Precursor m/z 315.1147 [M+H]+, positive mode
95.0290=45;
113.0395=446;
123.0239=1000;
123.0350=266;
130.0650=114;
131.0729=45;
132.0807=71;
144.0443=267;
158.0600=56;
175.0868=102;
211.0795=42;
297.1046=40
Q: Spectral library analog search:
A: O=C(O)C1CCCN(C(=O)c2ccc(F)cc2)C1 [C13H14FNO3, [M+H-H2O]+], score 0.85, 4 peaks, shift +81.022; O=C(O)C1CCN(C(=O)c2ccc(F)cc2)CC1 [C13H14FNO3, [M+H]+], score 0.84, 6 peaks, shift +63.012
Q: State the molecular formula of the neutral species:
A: C17H15FN2O3
Q: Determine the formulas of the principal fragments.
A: 211.0795 C14H10FN+, 175.0868 C10H11N2O+, 158.0600 C10H8NO+, 132.0807 C9H10N+, 131.0729 C9H9N+, 130.0650 C9H8N+, 123.0239 C7H4FO+, 95.0290 C6H4F+
Q: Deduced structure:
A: Cn1cc(C=CC(=O)c2cccc(F)c2)cc1C=CC(=O)NO
Q: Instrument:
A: Orbitrap ID-X
Q: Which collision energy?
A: NCE 60%
